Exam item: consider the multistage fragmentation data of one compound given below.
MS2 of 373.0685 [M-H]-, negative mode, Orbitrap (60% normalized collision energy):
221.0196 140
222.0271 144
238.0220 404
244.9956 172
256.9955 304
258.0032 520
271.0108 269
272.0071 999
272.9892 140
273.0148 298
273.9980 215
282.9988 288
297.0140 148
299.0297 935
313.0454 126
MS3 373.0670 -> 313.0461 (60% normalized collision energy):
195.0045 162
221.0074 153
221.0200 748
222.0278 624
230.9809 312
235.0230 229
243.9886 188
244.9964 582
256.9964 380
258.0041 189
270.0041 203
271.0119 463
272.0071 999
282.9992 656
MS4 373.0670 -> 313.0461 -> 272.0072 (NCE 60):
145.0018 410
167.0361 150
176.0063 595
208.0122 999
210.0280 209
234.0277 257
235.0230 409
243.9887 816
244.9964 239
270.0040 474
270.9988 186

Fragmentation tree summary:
C15H13ClF3N4O2- -(C2H4O2)-> C13H9ClF3N4- -(C3H5)-> C10H4ClF3N4-
1. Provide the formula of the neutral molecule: C15H14ClF3N4O2
2. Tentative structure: C1CN(c2c(C#N)c(C(F)(F)F)nc3c(Cl)c(C)[nH]c23)CC(CO)O1
